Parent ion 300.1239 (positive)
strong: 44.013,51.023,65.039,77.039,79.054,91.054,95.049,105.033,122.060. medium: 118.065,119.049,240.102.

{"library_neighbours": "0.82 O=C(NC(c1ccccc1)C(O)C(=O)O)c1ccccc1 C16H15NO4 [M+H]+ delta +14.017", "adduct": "[M+H]+", "formula": "C17H17NO4", "precursor_ion": "C17H18NO4+", "class": "Benzenoids > Benzene and substituted derivatives > Benzoic acids and derivatives", "smiles": "c1(C(=O)NC(c2ccccc2)C(O)C(=O)OC)ccccc1", "instrument": "Orbitrap ID-X, MSn scans merged into one pseudo-MS2", "collision_energy": "stepped or merged NCE 15/20/40/60"}
